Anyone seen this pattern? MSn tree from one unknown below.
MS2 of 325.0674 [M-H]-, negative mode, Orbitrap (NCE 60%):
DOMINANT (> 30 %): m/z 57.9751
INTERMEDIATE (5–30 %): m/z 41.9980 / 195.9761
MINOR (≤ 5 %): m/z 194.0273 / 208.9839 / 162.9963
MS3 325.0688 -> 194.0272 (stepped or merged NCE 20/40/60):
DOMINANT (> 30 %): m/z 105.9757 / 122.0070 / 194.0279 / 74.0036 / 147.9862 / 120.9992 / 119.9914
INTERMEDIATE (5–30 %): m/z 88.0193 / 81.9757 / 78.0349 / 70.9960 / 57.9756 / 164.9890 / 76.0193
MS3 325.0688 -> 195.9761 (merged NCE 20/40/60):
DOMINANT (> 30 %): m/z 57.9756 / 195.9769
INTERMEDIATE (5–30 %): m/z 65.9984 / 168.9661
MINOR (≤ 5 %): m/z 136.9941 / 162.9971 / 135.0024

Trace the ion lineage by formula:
C14H17N2O3S2- -(C7H13O2)-> C7H4N2OS2-
{"formula": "C14H18N2O3S2", "smiles": "CCCCSc1nc2sc(C(=O)OCC)c(C)c2c(=O)[nH]1"}
